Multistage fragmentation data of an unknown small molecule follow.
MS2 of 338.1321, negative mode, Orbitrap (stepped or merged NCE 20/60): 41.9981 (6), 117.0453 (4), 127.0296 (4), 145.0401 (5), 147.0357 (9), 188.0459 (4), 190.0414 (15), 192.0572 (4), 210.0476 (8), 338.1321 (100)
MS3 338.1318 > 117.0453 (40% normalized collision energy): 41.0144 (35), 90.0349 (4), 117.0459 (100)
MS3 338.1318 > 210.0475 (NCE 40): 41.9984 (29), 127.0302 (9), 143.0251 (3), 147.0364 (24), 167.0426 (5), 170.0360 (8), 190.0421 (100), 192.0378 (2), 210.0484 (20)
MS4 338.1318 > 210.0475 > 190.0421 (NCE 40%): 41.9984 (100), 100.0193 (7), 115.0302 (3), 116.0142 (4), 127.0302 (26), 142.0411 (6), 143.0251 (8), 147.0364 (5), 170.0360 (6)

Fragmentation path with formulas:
C16H18F2N3O3- -(C9H13F2NO3)-> C7H5N2-
C16H18F2N3O3- -(C4H13FO3)-> C12H5FN3- -(FH)-> C12H4N3-
Q: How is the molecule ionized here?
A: [M-H]-
Q: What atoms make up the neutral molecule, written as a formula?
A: C16H19F2N3O3
Q: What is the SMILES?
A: O=C(NC1(CCO)CCOCC1)c1cccc2[nH]c(C(F)F)nc12
